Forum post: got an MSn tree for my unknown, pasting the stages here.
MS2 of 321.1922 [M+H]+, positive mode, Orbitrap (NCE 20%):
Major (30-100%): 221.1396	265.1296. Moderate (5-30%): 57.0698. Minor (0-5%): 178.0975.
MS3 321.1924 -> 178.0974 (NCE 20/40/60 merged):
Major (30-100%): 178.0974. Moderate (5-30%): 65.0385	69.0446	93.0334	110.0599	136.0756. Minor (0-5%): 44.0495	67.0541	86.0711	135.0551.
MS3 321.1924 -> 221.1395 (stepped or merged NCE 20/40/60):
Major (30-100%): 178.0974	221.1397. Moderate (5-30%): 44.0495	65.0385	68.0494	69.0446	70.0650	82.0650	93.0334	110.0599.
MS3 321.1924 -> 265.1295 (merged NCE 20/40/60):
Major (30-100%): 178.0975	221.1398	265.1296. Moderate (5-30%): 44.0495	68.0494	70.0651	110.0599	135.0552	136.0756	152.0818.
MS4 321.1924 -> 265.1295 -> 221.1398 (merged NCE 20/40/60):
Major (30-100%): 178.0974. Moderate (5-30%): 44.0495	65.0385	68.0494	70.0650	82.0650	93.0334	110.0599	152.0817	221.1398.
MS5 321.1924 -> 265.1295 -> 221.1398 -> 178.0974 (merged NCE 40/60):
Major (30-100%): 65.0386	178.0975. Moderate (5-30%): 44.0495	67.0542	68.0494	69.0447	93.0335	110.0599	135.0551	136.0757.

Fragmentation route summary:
C16H25N4O3+ -(C7H13NO2)-> C9H12N3O+
C16H25N4O3+ -(C5H8O2)-> C11H17N4O+
C16H25N4O3+ -(C4H8)-> C12H17N4O3+ -(CO2)-> C11H17N4O+ -(C2H5N)-> C9H12N3O+
Top-ranked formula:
C16H24N4O3
Q: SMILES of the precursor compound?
CC(C)(C)OC(=O)N1CCN(c2nc(C3CC3)cc(=O)[nH]2)CC1
